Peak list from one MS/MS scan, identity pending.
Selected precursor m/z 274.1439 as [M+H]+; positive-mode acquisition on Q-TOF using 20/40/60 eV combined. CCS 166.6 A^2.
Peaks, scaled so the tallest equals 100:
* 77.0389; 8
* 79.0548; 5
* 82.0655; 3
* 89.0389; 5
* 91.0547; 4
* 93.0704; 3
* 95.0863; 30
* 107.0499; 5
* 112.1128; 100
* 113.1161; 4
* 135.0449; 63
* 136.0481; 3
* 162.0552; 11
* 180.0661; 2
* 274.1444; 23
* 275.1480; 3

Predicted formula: C16H19NO3
Groups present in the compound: carboxylic acid; amide; benzene ring
What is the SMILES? c1c(CC(=O)NCC2(C3CC3)CC2)cccc1C(=O)O
